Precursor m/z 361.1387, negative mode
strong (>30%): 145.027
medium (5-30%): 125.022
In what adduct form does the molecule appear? [M+HCOO]-. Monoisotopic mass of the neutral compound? 316.1399. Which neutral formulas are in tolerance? C8H19F3N8S (-0.2 ppm), C15H19F3N2O2 (+2.0 ppm), C14H21FN2O5 (-9.3 ppm); 43 CHNOPSFCl formulas within 10 ppm. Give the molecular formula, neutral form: C15H19F3N2O2. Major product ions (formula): 145.027 C7H4F3-. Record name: 3-(hydroxymethyl)-N-[2-(3,4,5-trifluorophenyl)ethyl]piperidine-1-carboxamide. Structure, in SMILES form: O=C(NCCc1cc(F)c(F)c(F)c1)N1CCCC(CO)C1. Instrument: Bruker timsTOF Pro 2. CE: 40 eV. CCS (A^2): 178.6.
